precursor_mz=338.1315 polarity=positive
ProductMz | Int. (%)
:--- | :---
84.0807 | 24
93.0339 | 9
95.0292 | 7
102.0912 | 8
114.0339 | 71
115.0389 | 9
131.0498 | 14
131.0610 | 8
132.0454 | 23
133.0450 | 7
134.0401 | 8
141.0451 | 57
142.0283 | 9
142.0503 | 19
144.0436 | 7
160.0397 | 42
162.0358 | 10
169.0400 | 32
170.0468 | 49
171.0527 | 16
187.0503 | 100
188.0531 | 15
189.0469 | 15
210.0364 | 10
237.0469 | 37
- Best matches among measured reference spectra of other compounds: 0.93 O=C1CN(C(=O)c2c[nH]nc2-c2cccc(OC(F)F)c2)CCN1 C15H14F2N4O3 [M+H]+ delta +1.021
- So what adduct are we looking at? [M+H]+
- Based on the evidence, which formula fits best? C16H17F2N3O3
- Determine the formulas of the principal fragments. 187.0503 C10H7N2O2+, 170.0468 C10H6N2O+, 141.0451 C9H5N2+
- Structure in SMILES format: O=C(c1c[nH]nc1-c1cccc(OC(F)F)c1)N1CCC(O)CC1
- Instrument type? Bruker timsTOF Pro 2
- Energy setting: 60 eV
- CCS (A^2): 172.7
